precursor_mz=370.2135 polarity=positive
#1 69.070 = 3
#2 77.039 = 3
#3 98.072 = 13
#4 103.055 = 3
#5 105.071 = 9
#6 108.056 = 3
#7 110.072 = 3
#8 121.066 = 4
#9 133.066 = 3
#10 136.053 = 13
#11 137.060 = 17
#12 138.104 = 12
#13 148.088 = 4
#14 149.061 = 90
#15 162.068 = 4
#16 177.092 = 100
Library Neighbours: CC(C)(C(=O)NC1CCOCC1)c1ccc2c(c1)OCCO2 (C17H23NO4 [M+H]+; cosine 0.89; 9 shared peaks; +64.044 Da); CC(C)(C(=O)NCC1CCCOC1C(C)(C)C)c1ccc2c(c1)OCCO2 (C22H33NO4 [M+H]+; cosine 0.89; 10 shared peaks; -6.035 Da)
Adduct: [M+H]+
Formula: C21H27N3O3
Rdbe: 10
Smiles: CC(C1CC1)n1nc(NC(=O)C(C)(C)c2ccc3c(c2)OCCO3)cc1C
Instrument: Bruker timsTOF Pro 2
Collision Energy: 60 eV
Ccs: 197.6
